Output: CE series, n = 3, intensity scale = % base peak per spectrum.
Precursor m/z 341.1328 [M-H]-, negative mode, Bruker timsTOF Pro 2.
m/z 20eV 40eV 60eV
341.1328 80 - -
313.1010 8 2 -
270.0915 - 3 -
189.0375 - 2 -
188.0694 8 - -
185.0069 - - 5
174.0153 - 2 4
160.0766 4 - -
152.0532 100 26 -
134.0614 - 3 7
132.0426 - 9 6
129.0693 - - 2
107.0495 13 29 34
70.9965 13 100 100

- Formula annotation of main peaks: 152.0532 C8H10NS-, 107.0495 C7H7O-
- Elemental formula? C19H22N2O2S
- Structural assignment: Cc1cccc2c1OCCC2NC(=O)c1sc(CC2CC2)nc1C
